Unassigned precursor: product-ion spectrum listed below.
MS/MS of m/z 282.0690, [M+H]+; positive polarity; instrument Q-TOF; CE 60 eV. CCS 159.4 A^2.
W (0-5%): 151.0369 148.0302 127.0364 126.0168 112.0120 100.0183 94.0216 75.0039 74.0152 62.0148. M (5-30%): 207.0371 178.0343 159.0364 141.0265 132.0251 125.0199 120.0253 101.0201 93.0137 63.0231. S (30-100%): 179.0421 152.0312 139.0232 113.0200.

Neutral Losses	C2H5NO2 (glycine) to 207.0371
Formula	C12H9F2N3O3
Smiles	O=C(O)CNC(=O)c1ccn(-c2c(F)cccc2F)n1
